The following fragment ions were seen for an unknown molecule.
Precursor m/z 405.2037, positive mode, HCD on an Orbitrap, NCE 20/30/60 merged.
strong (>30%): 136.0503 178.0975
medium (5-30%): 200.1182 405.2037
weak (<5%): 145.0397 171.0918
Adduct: [M+H]+
Neutral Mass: 404.1961
Precursor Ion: C22H25N6O2+
Formula: C22H24N6O2
Groups: amide, benzene ring, pyrazole
Smiles: Cn1nc2c(c1NC(=O)C(=O)N1CCc3c(cnn3-c3ccccc3)C1)CCCC2
